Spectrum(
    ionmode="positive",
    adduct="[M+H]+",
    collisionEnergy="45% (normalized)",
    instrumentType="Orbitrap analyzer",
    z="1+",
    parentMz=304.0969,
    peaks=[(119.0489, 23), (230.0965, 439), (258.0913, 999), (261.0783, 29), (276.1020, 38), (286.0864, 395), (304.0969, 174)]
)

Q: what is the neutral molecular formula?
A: C19H13NO3
Q: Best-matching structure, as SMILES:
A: Cc1ccc2cc(-c3nc4ccccc4cc3C(=O)O)oc2c1
